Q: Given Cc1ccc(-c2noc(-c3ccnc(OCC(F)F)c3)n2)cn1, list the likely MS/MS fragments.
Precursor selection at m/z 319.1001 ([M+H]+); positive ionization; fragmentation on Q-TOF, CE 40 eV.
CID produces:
119.061 14
135.056 100
158.042 6 C7H6F2NO+
186.037 4
226.086 32
254.080 2 C13H10N4O2+
279.089 6 C15H11N4O2+
299.095 11 C15H12FN4O2+
319.101 31 C15H13F2N4O2+
Collision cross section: 180.8
